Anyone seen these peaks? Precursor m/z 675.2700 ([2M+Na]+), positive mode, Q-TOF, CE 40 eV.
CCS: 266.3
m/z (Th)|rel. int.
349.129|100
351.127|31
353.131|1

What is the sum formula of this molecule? C16H23ClN2O3.
